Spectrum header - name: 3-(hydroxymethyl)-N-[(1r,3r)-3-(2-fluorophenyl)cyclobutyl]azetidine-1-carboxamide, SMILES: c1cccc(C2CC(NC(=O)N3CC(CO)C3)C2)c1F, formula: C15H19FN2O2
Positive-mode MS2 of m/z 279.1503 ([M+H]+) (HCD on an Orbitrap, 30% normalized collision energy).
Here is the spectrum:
high [> 30 %]	88.0752	149.0757
mid [5–30 %]	70.0647	84.0440	109.0444	114.0545	131.0811	279.1506
low [≤ 5 %]	41.0384	43.0540	58.0284	58.0648	71.0487	96.0439	123.0600	129.0694
